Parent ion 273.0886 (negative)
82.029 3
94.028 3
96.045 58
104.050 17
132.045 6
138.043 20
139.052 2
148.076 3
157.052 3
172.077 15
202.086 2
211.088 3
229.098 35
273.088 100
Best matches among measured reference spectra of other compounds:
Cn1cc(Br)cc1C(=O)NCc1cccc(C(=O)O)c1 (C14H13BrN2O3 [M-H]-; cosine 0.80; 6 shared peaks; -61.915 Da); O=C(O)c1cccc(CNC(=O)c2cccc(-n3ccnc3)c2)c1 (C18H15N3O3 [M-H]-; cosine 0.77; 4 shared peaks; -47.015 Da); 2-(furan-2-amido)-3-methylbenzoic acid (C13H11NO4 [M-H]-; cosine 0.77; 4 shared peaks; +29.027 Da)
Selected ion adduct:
[M-H]-
Formula:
C14H14N2O4
Loss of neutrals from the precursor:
CO2 (carbon dioxide) to 229.098
Groups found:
carboxylic acid; amide; benzene ring
Output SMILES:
Cc1noc(C)c1C(=O)NCc1cccc(C(=O)O)c1
Which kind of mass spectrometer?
Bruker timsTOF Pro 2
Energy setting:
20 eV
CCS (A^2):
170.8
